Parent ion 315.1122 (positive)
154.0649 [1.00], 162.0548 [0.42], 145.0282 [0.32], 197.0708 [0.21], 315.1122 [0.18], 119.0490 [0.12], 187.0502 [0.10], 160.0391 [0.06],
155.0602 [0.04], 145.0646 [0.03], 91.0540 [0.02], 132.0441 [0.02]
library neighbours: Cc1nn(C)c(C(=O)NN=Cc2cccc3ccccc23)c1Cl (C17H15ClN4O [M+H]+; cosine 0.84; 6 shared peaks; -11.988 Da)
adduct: [M+H]+
candidate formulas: C12H15F5N2O2 (-1.4 ppm), C20H14N2O2 (-1.9 ppm), C10H20FN2O6P (+2.0 ppm), C11H22O8S (+4.4 ppm); 25 CHNOPSFCl formulas within 5 ppm
formula: C20H14N2O2
diagnostic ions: 91.0540 = benzyl/tropylium
smiles: O=C(NN=Cc1cccc2ccccc12)c1cc2ccccc2o1
name: N'-(1-naphthylmethylene)-1-benzofuran-2-carbohydrazide
instrument: Orbitrap ID-X
collision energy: NCE 30
